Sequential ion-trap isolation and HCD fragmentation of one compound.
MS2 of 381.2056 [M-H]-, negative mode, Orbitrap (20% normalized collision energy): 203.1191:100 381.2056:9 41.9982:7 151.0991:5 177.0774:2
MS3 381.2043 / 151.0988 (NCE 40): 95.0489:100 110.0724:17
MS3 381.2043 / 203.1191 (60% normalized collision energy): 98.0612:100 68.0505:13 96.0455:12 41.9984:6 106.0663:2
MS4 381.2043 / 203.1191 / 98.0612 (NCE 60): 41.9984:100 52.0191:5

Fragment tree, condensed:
C20H25N6O2-, minus C13H14N2O2 gives C7H11N4-
C20H25N6O2-, minus C8H10N4O gives C12H15N2O-, minus C7H7N gives C5H8NO-
Question: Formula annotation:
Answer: C20H26N6O2
Question: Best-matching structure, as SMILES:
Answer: Cc1nnc2n1CC(NC(=O)Nc1cccc(CN3CCCCC3=O)c1)CC2
